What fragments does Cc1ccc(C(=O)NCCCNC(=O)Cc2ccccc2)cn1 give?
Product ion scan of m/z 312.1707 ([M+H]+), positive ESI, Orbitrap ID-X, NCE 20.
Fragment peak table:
MAJOR, >30%: 312.1704	194.1284	177.1021	161.0957
MODERATE, 5-30%: 176.1069	175.1228	122.0597	120.0440	119.0487
MINOR, <5%: 143.0849	58.0648
